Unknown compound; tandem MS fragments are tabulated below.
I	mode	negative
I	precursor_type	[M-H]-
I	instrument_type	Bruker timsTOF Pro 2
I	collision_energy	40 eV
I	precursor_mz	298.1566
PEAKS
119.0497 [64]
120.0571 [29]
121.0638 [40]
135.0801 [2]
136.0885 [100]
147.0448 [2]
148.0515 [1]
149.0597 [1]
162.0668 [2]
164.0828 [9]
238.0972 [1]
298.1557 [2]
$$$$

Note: [M-H]- assumed; M = 298.1566 + 1.0073 = 299.1639 Da.
Formula: C17H21N3O2, +1.7 ppm, RDBE 9 (one of 23 candidates at 10 ppm).
Breaking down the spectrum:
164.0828 C8H10N3O-, loss of C9H10O
136.0885 C7H10N3-, loss of C10H10O2
120.0571 C6H6N3-, loss of C11H14O2
119.0497 C8H7O-, loss of C9H13N3O
Taken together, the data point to c1c(OC)cccc1C(C)C(=O)Nc1cnc(C(C)C)nc1 (C17H21N3O2).
